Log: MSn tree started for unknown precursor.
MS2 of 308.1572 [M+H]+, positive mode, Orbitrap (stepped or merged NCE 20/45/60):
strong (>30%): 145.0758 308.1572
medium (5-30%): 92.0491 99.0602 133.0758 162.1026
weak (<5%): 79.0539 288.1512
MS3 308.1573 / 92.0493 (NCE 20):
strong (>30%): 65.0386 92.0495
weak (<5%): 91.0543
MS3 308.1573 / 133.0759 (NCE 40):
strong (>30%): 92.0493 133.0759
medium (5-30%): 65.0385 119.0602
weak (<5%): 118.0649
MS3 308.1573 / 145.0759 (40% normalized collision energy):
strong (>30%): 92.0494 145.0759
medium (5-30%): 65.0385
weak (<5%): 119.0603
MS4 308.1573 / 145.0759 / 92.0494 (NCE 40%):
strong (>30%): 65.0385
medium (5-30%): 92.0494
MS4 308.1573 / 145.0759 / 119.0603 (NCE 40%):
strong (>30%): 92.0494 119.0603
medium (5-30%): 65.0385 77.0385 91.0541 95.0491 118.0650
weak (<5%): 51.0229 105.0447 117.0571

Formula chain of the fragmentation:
C16H20F2N3O+, minus C10H14F2N2O gives C6H6N+
C16H20F2N3O+, minus C8H11F2NO gives C8H9N2+
C16H20F2N3O+, minus C7H11F2NO gives C9H9N2+, minus C3H3N gives C6H6N+
C16H20F2N3O+, minus C7H11F2NO gives C9H9N2+, minus C2H2 gives C7H7N2+
formula: C16H19F2N3O
smiles: C1C(C(=O)NCCc2nc3ccccc3[nH]2)CCCC1(F)F
